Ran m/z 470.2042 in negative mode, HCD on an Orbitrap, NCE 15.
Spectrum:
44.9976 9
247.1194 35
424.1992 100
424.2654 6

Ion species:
[M+HCOO]-
Candidate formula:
C22H27N5O4
Write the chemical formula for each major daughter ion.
424.1992 C22H26N5O4-; 247.1194 C12H15N4O2-
Which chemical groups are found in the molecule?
amide; benzene ring; morpholine; pyrimidine
SMILES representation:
CCOc1ccc(NC(=O)Cn2c(N3CCOCC3)nc3cc(C)n(C)c3c2=O)cc1
Substance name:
2-[5,6-DIMETHYL-2-(MORPHOLIN-4-YL)-4-OXO-3H,4H,5H-PYRROLO[3,2-D]PYRIMIDIN-3-YL]-N-(4-ETHOXYPHENYL)ACETAMIDE
